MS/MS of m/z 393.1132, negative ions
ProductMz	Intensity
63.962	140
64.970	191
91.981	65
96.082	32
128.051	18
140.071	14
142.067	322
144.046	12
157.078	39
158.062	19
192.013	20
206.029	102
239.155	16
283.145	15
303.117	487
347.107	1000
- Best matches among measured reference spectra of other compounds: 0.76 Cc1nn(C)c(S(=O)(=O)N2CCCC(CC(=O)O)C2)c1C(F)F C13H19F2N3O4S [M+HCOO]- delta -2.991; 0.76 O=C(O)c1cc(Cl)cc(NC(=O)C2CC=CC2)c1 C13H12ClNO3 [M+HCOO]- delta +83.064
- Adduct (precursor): [M+HCOO]-
- Formula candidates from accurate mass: C12H23F3N2O2S2 (-0.9 ppm), C9H22ClFN6O3S (+1.0 ppm), C17H20N2O4S (+1.8 ppm), C12H15F3N6O3 (-2.2 ppm), C12H27Cl2N2O3P (+3.9 ppm); 47 CHNOPSFCl formulas within 5 ppm
- Neutral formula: C17H20N2O4S
- Main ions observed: 347.107 C17H19N2O4S-; 303.117 C16H19N2O2S-; 142.067 C10H8N-; 64.970 HO2S-; 63.962 O2S-
- Present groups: carboxylic acid, sulfonamide, benzene ring, pyridine, pyrrolidine
- Tentative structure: CCC1C(C(=O)O)CCN1S(=O)(=O)c1c(C)ccc2cccnc12
- Instrument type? Orbitrap ID-X
- Which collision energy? merged NCE 15/20/60
